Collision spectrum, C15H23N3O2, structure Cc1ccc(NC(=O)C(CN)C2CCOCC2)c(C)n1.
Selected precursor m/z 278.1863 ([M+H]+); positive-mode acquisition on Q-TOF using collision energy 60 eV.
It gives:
{80.050 ... 26 (C5H6N+) / 81.057 ... 19 (C5H7N+) / 82.065 ... 11 (C5H8N+) / 94.065 ... 14 (C6H8N+) / 96.081 ... 36 (C6H10N+) / 106.065 ... 20 (C7H8N+) / 107.066 ... 15 / 108.069 ... 11 (C6H8N2+) / 121.076 ... 50 (C7H9N2+) / 122.084 ... 18 (C7H10N2+) / 123.092 ... 100 (C7H11N2+) / 149.071 ... 84 (C8H9N2O+)}
